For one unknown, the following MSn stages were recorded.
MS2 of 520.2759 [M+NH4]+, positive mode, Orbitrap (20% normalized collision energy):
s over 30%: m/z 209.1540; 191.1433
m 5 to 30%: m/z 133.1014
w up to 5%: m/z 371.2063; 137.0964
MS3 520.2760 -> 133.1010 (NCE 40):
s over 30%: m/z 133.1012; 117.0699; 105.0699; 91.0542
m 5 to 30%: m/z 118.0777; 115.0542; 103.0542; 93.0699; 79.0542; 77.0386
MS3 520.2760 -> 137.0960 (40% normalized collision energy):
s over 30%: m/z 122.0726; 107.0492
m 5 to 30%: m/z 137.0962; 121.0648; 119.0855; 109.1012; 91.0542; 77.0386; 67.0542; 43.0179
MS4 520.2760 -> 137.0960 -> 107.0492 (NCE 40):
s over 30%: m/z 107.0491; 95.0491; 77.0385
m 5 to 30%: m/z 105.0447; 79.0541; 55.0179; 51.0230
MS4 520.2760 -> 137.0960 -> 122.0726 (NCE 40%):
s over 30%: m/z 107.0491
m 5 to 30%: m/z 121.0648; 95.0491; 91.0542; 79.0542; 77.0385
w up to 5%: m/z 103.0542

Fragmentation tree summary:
C24H42NO11+ -(C14H29NO11)-> C10H13+
C24H42NO11+ -(C15H29NO10)-> C9H13O+ -(C2H6)-> C7H7O+
C24H42NO11+ -(C15H29NO10)-> C9H13O+ -(CH3)-> C8H10O+
- Predicted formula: C24H38O11
- What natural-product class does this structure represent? Terpenoids / Apocarotenoids
- 2D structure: CC1=CC(=O)CC(C)(C)C1C=CC(C)OC1OC(CO)C(O)C(O)C1OC1OCC(O)(CO)C1O
- Exam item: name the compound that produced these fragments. Salvionoside B
- Most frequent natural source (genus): Trifolium
